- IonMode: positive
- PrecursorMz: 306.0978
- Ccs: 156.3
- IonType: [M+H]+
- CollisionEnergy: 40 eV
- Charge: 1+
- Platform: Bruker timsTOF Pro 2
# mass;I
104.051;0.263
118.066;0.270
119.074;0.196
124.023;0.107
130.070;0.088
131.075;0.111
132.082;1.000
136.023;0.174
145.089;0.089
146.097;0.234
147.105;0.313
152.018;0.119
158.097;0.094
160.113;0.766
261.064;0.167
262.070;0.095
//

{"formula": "C13H17F2NO3S", "name": "4-(2-difluoromethanesulfonylphenyl)-2,2-dimethylmorpholine", "smiles": "CC1(C)CN(c2ccccc2S(=O)(=O)C(F)F)CCO1"}
